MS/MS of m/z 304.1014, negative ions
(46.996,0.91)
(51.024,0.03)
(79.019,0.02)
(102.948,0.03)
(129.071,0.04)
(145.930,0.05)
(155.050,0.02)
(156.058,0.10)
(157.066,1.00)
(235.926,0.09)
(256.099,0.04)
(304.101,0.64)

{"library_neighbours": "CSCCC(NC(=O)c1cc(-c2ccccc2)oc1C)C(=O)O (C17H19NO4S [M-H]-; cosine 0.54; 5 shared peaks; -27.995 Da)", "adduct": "[M-H]-", "formula": "C16H19NO3S", "smiles": "CSCCC(NCc1ccc(-c2ccccc2)o1)C(=O)O", "instrument": "Orbitrap ID-X, MSn scans merged into one pseudo-MS2", "collision_energy": "stepped or merged NCE 20/30/40/60"}
